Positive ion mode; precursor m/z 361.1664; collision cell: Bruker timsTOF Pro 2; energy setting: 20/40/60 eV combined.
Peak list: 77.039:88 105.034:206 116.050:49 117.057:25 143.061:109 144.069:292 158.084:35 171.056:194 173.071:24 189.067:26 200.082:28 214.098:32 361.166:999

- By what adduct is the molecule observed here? [M+H]+
- Formula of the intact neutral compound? C21H20N4O2
- Anyone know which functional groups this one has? amide; benzene ring; piperazine; imidazole
- Structure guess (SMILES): O=C(c1ccccc1)N1CCN(C(=O)c2ccc(-n3ccnc3)cc2)CC1
